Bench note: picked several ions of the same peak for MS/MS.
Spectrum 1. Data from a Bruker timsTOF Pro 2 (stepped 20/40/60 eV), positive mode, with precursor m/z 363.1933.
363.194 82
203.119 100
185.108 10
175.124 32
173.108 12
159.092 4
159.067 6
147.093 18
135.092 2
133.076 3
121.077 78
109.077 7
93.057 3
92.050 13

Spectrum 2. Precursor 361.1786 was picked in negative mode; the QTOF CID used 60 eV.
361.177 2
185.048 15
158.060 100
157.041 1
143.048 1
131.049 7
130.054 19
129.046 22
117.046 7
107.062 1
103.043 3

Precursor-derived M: 362.1860 from 363.1933 as [M+H]+; 362.1859 from 361.1786 as [M-H]-.
1. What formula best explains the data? C20H22N6O
2. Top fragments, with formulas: from the [M-H]- precursor, 185.048 C9H5N4O-; 158.060 C10H8NO-; 130.054 C8H6N2-; 129.046 C8H5N2-; 117.046 C7H5N2-
3. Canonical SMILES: Cc1ccc(N2CCC(C(=O)Nc3ccc(-c4nnc[nH]4)cc3)CC2)nc1
